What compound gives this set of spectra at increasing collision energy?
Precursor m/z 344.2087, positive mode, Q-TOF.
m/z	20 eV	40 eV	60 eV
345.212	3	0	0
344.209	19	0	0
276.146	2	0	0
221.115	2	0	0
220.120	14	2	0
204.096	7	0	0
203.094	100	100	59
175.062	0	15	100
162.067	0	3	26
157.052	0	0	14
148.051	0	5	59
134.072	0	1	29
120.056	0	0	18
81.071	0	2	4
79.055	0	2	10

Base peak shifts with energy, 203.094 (C10H11N4O+) first, then 175.062 (C8H7N4O+) at the top of the ramp.
1. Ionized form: [M+H]+
2. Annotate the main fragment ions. 220.120 C10H14N5O+, 203.094 C10H11N4O+, 175.062 C8H7N4O+, 162.067 C8H8N3O+, 157.052 C8H5N4+, 148.051 C7H6N3O+, 134.072 C7H8N3+, 120.056 C6H6N3+
3. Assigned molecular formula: C18H25N5O2
4. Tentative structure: CCn1cc(-c2nn(C)cc2C(=O)NC2CCOC3(CCC3)C2)cn1
